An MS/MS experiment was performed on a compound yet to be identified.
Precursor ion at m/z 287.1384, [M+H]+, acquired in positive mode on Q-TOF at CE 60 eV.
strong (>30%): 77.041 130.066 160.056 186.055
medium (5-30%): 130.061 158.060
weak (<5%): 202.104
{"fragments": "186.055 C11H8NO2+, 158.060 C10H8NO+, 130.066 C9H8N+", "formula": "C16H18N2O3", "groups": "amide; phenol; methoxy; benzene ring; pyridine", "smiles": "COCC1CCN1C(=O)c1cnc2cc(C)ccc2c1O"}
